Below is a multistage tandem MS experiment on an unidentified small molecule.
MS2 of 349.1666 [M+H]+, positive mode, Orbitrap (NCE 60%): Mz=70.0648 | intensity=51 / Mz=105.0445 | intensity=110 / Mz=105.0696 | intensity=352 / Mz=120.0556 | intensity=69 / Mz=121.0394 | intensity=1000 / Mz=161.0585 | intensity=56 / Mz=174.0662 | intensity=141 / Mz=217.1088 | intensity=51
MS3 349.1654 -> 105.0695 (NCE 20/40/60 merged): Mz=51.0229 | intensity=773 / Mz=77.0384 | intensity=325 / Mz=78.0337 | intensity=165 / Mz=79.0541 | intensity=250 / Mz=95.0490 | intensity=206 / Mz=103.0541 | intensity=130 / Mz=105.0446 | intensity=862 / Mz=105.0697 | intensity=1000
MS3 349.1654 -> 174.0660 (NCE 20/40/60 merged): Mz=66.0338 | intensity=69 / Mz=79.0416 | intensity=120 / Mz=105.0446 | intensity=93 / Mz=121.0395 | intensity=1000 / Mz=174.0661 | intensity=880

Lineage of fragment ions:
C20H21N4O2+ -(C12H12N4O2)-> C8H9+
C20H21N4O2+ -(C11H13NO)-> C9H8N3O+
Question: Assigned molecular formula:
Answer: C20H20N4O2
Question: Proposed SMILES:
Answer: Cc1ccccc1CC(=O)N1CCC(c2nc(-c3ccncc3)no2)C1
Question: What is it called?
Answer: 2-(2-METHYLPHENYL)-1-{3-[3-(PYRIDIN-4-YL)-1,2,4-OXADIAZOL-5-YL]PYRROLIDIN-1-YL}ETHAN-1-ONE
